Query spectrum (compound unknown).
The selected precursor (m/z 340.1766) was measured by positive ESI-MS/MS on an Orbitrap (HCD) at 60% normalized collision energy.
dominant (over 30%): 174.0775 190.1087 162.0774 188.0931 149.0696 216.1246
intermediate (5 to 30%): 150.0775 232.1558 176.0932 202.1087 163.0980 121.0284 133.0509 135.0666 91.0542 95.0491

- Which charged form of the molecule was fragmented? [M+H]+
- Interpreted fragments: 190.1087 C9H12N5+, 174.0775 C8H8N5+, 162.0774 C7H8N5+
- Precursor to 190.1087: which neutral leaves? C9H10O2
- Formula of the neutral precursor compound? C18H21N5O2
- Enter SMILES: n1(C)cnc2c(N(CCC)CC3COc4ccccc4O3)ncnc21
- What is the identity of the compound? N-[(2,3-dihydro-1,4-benzodioxin-2-yl)methyl]-9-methyl-N-propyl-9H-purin-6-amine
